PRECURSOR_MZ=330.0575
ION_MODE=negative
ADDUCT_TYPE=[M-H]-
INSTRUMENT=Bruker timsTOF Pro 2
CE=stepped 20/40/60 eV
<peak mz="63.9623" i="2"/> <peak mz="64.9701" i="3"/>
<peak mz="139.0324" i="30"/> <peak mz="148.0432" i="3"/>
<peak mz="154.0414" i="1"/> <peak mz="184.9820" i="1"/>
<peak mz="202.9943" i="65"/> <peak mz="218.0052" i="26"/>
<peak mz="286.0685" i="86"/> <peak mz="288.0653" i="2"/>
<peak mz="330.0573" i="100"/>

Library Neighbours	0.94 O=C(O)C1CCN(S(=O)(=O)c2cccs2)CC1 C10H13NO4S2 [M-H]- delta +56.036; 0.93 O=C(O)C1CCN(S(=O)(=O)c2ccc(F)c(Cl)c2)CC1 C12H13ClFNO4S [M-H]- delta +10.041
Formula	C14H18ClNO4S
Neutral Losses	CO2 (carbon dioxide) to 286.0685
Rdbe	6
Smiles	Cc1cc(S(=O)(=O)N2CCC(C(=O)O)CC2)c(C)cc1Cl
